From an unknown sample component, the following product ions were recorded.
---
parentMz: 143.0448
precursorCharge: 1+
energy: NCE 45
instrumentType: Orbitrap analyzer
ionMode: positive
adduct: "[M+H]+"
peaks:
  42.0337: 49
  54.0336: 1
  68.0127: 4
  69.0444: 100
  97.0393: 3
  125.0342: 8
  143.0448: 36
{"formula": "C5H6N2O3", "smiles": "Cn1cc(C(=O)O)[nH]c1=O"}
